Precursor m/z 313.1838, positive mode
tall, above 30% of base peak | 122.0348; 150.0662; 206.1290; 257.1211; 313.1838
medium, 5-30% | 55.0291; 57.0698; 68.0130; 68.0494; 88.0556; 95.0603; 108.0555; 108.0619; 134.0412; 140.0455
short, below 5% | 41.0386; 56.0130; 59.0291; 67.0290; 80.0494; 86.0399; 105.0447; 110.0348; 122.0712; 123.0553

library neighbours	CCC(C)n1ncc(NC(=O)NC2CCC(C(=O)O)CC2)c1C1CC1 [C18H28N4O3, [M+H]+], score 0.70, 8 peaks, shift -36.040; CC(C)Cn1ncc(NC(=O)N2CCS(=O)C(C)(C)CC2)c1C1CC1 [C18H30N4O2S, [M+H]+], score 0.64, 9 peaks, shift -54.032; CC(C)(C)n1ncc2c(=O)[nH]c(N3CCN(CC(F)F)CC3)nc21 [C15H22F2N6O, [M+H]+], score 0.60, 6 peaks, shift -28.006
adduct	[M+H]+
formula	C15H22F2N4O
diagnostic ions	57.0698 = butyl cation
smiles	CCC(C)n1ncc(NC(=O)N2CCC(F)(F)C2)c1C1CC1
instrument	Orbitrap ID-X, MSn scans merged into one pseudo-MS2
collision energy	NCE 20/30/40/60 merged
